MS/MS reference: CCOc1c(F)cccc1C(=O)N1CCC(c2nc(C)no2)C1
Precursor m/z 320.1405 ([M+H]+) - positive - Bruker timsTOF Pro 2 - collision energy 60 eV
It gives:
83.030 -- 43 C5H4F+; 91.056 -- 8; 109.029 -- 2; 109.046 -- 8 C7H6F+; 111.025 -- 33 C6H4FO+; 139.020 -- 100 C7H4FO2+; 149.040 -- 6 C9H6FO+
Collision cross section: 169.3
